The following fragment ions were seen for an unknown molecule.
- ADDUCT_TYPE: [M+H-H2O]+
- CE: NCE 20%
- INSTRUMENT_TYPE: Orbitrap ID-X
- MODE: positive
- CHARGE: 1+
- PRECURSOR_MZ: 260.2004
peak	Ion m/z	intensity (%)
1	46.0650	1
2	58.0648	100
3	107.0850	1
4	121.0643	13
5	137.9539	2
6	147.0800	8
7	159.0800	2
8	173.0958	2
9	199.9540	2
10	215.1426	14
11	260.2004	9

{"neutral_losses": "C2H7N (dimethylamine or ethylamine) to 215.1426", "formula": "C17H27NO2", "smiles": "COc1ccc(C(CN(C)C)C2(O)CCCCC2)cc1", "name": "venlafaxine"}
